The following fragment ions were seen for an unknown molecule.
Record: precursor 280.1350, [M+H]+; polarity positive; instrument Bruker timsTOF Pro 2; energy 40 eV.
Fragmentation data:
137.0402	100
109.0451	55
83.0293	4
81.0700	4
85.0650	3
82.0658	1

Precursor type [M+H]+; M(neutral) = 280.1350 - 1.0073 = 279.1277 Da.
10 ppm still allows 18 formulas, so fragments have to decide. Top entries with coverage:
C8H18FN7OS -0.1 ppm, 40%
C15H18FNO3 +2.3 ppm, 100%
C18H17NO2 +6.4 ppm, 65%
C13H15F2N5 -6.6 ppm, 40%
C8H15F2N7O2 +7.9 ppm, 40%
Fragment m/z 109.0451 (C7H6F+) is derivable from C15H18FNO3 only; C18H17NO2 lacks the atoms for it.
Fragment-based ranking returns C15H18FNO3; error = +2.3 ppm, RDBE = 7.
Main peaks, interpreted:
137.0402 C8H6FO+, loss of C7H13NO2
109.0451 C7H6F+, loss of C8H13NO3; fluorobenzyl
81.0700 C6H9+, loss of C9H10FNO3
Q: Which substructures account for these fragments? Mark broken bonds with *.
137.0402 *C(=O)c1cccc(F)c1C
109.0451 *c1cccc(F)c1C
Verdict: C1CN(C(=O)c2cccc(F)c2C)CCC1CC(=O)O (formula C15H18FNO3).
